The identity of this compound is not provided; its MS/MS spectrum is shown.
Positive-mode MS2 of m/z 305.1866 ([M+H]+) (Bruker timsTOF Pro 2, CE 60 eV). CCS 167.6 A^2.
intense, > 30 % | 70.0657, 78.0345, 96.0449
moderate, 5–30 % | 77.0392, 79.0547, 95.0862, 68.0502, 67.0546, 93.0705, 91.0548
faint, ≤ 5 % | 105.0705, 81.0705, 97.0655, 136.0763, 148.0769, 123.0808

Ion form [M+H]+; neutral M computed as 305.1866 - 1.0073 = 304.1793.
15 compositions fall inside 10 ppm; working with C17H24N2O3 (+2.1 ppm; RDBE 7).
Formulas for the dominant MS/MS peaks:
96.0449 C5H6NO+, loss of C12H19NO2
79.0547 C6H7+, loss of C11H18N2O3
78.0345 C5H4N+, loss of C12H21NO3
77.0392 C6H5+, loss of C11H20N2O3
70.0657 C4H8N+, loss of C13H17NO3; pyrrolinium (proline/pyrrolidine immonium)
Putative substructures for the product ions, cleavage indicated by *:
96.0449 *Oc1ccccn1
78.0345 *c1ccccn1
70.0657 *C1CCN(*)C1
Spectrum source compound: O=C(CCC1CCOCC1)N1CCC(Oc2ccccn2)C1, C17H24N2O3.
